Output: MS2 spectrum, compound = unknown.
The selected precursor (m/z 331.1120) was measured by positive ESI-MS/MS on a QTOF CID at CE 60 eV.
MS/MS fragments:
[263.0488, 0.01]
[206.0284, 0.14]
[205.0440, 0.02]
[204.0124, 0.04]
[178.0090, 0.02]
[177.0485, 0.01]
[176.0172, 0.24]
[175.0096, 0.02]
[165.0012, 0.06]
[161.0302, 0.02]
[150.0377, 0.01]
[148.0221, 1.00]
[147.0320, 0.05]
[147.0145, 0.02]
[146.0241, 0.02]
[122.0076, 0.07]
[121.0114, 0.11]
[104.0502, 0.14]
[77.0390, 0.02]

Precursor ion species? [M+H]+. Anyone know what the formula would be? C17H18N2O3S. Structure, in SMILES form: c1(-c2ccc3c(c2)OCO3)ncc(C(=O)N(C)C(C)C2CC2)s1.
